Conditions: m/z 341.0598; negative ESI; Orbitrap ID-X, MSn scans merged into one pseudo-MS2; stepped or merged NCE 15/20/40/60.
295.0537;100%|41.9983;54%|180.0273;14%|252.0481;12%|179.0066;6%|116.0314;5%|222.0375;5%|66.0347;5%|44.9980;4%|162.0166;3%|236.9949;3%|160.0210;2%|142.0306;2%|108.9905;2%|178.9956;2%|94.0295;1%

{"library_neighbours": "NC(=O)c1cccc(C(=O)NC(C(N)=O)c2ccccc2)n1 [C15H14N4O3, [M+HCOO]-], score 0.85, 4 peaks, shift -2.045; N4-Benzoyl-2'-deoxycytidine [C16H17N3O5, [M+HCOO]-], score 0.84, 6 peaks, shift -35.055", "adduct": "[M+HCOO]-", "candidate_formulas": "C10H11F3N2O5 (-1.4 ppm), C14H6F2N6 (-2.0 ppm), C11H15F2O5P (-3.1 ppm), C24H8 (-3.4 ppm), C9H15ClFN4O2P (+3.6 ppm); 30 CHNOPSFCl formulas within 5 ppm", "formula": "C10H11F3N2O5", "precursor_ion": "C11H12F3N2O7-", "neutral_losses": "CH2O2 (formic acid from the adduct) to 295.0537", "class": "Nucleosides, nucleotides, and analogues > Pyrimidine nucleosides > Pyrimidine 2-deoxyribonucleosides", "smiles": "O=c1[nH]c(=O)n(C2CC(O)C(CO)O2)cc1C(F)(F)F", "name": "Trifluridine"}
